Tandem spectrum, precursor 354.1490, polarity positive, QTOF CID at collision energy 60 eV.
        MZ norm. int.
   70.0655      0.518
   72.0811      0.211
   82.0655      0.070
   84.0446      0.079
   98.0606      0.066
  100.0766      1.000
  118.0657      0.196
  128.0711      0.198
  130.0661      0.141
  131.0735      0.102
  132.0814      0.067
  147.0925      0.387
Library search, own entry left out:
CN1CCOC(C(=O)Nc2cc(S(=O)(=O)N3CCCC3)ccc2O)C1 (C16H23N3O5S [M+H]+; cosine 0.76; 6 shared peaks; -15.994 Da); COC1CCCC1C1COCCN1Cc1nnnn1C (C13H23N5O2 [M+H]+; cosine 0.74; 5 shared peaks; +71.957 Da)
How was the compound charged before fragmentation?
[M+H]+
Give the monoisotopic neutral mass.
353.1409
Neutral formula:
C16H23N3O4S
Determine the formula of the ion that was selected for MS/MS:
C16H24N3O4S+
What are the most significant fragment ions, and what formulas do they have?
147.0925 C9H11N2+; 131.0735 C9H9N+; 130.0661 C9H8N+; 128.0711 C6H10NO2+; 118.0657 C8H8N+; 100.0766 C5H10NO+; 72.0811 C4H10N+; 70.0655 C4H8N+
Precursor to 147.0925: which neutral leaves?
C7H13NO4S
Diagnostic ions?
100.0766 = methylene-morpholinium
Identify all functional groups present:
amide; tertiary amine; aniline nitrogen; sulfonamide; benzene ring; morpholine
Predicted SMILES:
CN1CCOC(C(=O)N2CCN(S(C)(=O)=O)c3ccccc3C2)C1
